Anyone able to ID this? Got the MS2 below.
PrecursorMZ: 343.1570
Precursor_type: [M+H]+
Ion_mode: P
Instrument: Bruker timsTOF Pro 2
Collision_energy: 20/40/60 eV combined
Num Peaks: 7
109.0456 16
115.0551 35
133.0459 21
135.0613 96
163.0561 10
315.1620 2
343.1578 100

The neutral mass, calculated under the [M+H]+ assumption, is 343.1570 - 1.0073 = 342.1497 Da.
Elemental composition C18H19FN4O2 (+1.5 ppm, RDBE 11), picked from 56 formulas within 10 ppm.
How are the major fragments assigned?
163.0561 C10H8FO+, loss of C8H12N4O
135.0613 C9H8F+, loss of C9H12N4O2
133.0459 C9H6F+, loss of C9H14N4O2
109.0456 C7H6F+, loss of C11H14N4O2; fluorobenzyl
Annotation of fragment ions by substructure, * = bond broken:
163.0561 *C(=O)C1(c2ccccc2F)CC1
135.0613 *C1(c2ccccc2F)CC1
133.0459 *C1(c2ccccc2F)CC1
We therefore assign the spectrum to Nc1nc(O)cc(C2CCN(C(=O)C3(c4ccccc4F)CC3)C2)n1, a compound of formula C18H19FN4O2.
